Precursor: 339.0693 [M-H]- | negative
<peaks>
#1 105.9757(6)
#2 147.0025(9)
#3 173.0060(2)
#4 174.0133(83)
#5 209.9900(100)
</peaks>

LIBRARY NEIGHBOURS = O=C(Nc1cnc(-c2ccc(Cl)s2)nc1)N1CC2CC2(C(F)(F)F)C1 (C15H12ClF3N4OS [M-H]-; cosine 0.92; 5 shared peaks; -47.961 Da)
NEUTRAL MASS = 340.0761
FORMULA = C14H17ClN4O2S
SMILES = CC(NC(=O)Nc1cnc(-c2ccc(Cl)s2)nc1)C(C)(C)O
INSTRUMENT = Bruker timsTOF Pro 2
COLLISION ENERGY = 40 eV
CCS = 191.7
